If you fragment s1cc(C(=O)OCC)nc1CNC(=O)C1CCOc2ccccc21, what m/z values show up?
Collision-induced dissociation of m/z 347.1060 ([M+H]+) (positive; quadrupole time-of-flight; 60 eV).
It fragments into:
strong (>30%): 105.0702 [C8H9+] 133.0653 [C9H9O+]
medium (5-30%): 77.0387 [C6H5+] 79.0542 [C6H7+] 103.0545 [C8H7+] 111.9855 [C4H2NOS+] 131.0496 [C9H7O+]
weak (<5%): 91.0541 [C7H7+] 115.0545 [C9H7+] 141.0129 [C5H5N2OS+] 141.9961 [C5H4NO2S+]
